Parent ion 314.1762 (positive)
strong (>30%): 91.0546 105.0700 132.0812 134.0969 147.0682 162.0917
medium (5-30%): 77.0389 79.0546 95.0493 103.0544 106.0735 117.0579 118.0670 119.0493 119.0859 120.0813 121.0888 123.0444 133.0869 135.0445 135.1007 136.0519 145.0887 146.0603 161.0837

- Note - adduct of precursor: [M+H]+
- Computed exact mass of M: 313.1678
- Possible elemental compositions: C19H23NO3 (+3.6 ppm), C13H25F2NO5 (-3.7 ppm), C10H28N5O2PS (-3.9 ppm), C11H27N3O5S (+5.7 ppm), C9H27N7OS2 (-9.3 ppm); 24 CHNOPSFCl formulas within 10 ppm
- Formula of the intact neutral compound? C19H23NO3
- What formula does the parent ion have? C19H24NO3+
- Assigned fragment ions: 134.0969 C9H12N+; 132.0812 C9H10N+; 105.0700 C8H9+
- Anyone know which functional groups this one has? amide; methoxy; benzene ring
- Proposed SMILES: COc1cc(C)ccc1OCC(=O)N(C)c1ccc(C)cc1C
- Instrument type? Bruker timsTOF Pro 2
- Collision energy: 60 eV
- CCS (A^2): 177.7
